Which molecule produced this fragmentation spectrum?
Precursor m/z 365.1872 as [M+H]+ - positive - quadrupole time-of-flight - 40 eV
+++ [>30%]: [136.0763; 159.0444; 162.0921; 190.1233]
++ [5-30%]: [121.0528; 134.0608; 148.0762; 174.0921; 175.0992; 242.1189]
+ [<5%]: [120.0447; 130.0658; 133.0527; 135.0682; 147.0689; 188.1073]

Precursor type [M+H]+; M(neutral) = 365.1872 - 1.0073 = 364.1799 Da.
Considering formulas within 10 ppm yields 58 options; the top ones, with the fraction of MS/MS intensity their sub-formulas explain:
C19H25FN2O4 +0.2 ppm, 100%
C22H24N2O3 +3.4 ppm, 100%
C17H25ClN6O +5.7 ppm, 100%
C19H28N2O3S -5.9 ppm, 100%
Result: C22H24N2O3 (+3.4 ppm, RDBE 12). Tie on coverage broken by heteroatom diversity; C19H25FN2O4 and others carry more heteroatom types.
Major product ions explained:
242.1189 C15H16NO2+, loss of C7H9NO
190.1233 C12H16NO+, loss of C10H9NO2
175.0992 C11H13NO+, loss of C11H12NO2
174.0921 C11H12NO+, loss of C11H13NO2
162.0921 C10H12NO+, loss of C12H13NO2
159.0444 C10H7O2+, loss of C12H18N2O
136.0763 C8H10NO+, loss of C14H15NO2
134.0608 C8H8NO+, loss of C14H17NO2
121.0528 C7H7NO+, loss of C15H18NO2
Here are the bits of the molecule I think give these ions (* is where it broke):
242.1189 *CCC(CC*)NC(=O)c1oc2ccccc2c1C
190.1233 *C1CCN(c2ccccc2OC)CC1
175.0992 *Oc1ccccc1N1CCC(*)CC1
174.0921 *Oc1ccccc1N1CCC(*)CC1
Note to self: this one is COc1ccccc1N1CCC(NC(=O)c2oc3ccccc3c2C)CC1, C22H24N2O3.
